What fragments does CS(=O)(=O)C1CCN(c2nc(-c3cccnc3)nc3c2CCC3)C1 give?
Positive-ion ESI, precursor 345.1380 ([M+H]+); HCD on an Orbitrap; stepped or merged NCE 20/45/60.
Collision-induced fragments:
94.065 3
121.076 19 C7H9N2+
161.107 2
196.087 2 C12H10N3+
225.114 100 C13H13N4+
265.145 59 C16H17N4+
266.153 2 C16H18N4+
345.137 87 C17H21N4O2S+
